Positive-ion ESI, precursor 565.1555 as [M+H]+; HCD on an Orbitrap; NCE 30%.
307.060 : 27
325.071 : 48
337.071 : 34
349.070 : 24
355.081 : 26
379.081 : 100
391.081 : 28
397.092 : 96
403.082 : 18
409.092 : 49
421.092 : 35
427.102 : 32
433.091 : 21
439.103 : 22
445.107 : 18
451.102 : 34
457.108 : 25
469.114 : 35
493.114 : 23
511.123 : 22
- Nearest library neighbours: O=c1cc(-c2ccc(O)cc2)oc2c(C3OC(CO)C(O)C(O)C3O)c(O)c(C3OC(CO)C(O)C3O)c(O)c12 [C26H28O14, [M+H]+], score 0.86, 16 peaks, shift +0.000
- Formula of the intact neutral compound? C26H28O14
- For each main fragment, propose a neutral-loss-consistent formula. 421.092 C23H17O8+; 409.092 C22H17O8+; 397.092 C21H17O8+; 379.081 C21H15O7+; 325.071 C18H13O6+
- Class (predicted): Flavonoid glycosides
- Assign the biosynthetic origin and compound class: Shikimates and Phenylpropanoids; Flavonoids
- Name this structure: Vicenin 3
- Proposed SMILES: O=c1cc(-c2ccc(O)cc2)oc2c(C3OCC(O)C(O)C3O)c(O)c(C3OC(CO)C(O)C(O)C3O)c(O)c12
- Natural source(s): Passiflora incarnata, Vitex polygama and others
